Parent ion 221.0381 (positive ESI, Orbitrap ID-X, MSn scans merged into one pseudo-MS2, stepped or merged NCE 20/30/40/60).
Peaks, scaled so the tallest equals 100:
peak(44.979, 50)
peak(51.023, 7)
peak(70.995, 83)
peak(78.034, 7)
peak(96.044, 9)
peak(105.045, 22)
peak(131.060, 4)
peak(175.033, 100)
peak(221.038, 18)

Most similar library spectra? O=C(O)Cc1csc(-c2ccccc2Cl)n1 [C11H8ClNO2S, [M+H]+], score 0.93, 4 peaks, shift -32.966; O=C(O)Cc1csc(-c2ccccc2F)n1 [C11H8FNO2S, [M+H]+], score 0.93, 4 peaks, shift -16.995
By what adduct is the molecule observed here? [M+H]+
Identify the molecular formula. C10H8N2O2S
Identify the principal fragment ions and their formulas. 175.033 C9H7N2S+, 78.034 C5H4N+
Which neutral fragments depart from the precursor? CH2O2 (formic acid (or H2O + CO)) to 175.033
Contained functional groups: carboxylic acid; pyridine; thiazole
Report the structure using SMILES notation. O=C(O)Cc1csc(-c2ccccn2)n1
